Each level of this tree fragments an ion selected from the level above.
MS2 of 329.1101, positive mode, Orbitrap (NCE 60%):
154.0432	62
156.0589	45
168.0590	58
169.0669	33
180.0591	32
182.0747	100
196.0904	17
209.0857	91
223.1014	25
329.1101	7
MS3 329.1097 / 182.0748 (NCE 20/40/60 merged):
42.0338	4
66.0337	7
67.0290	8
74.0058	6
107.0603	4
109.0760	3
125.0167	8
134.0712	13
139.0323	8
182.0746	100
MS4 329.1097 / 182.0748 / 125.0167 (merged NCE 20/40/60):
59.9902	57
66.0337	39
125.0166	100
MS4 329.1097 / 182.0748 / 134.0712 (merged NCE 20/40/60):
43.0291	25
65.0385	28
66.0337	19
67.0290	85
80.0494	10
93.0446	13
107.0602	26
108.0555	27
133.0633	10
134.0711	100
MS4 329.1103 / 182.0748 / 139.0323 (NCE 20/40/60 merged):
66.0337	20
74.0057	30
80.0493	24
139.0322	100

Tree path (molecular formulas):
C13H21N4O2S2+, minus C5H9NO2S gives C8H12N3S+, minus C3H7N gives C5H5N2S+
C13H21N4O2S2+, minus C5H9NO2S gives C8H12N3S+, minus CH4S gives C7H8N3+
C13H21N4O2S2+, minus C5H9NO2S gives C8H12N3S+, minus C2H5N gives C6H7N2S+
adduct: [M+H]+
formula: C13H20N4O2S2
smiles: C1CC1S(=O)(=O)N1CCN(c2cc(C)nc(SC)n2)CC1
